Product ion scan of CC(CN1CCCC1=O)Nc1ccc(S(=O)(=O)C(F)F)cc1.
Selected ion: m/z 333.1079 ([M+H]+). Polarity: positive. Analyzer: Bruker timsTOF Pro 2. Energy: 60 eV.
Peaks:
# MZ;Abundance;ion
68.0497;6;C4H6N+
69.0337;59;C4H5O+
70.0651;7;C4H8N+
96.0806;5;C6H10N+
98.0601;9;C5H8NO+
98.0967;36;C6H12N+
126.0919;100;C7H12NO+
133.0891;6;C9H11N+
Ion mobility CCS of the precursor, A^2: 176.9
